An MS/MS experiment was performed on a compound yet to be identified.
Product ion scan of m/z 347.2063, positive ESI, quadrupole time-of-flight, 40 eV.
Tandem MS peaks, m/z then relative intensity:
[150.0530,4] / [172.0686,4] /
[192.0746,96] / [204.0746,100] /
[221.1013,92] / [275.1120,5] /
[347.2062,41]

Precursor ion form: [M+H]+. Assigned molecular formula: C16H25F3N4O. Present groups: amide, trifluoromethyl. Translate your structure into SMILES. FC(F)(F)C1CCn2c(CNC(=O)C(CCC)CCC)nnc2C1. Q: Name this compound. 2-propyl-N-{[7-(trifluoromethyl)-5H,6H,7H,8H-[1,2,4]triazolo[4,3-a]pyridin-3-yl]methyl}pentanamide.
